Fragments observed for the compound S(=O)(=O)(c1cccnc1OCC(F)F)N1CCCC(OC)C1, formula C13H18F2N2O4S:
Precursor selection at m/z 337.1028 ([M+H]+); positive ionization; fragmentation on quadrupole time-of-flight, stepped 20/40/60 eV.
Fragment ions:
(76.0191; 7) (96.0252; 45) (138.0357; 12) (158.0422; 49)(C7H6F2NO+) (222.0040; 16)(C7H6F2NO3S+) (251.0304; 27)(C8H9F2N2O3S+) (305.0780; 100)(C12H15F2N2O3S+) (337.1031; 4)(C13H19F2N2O4S+)
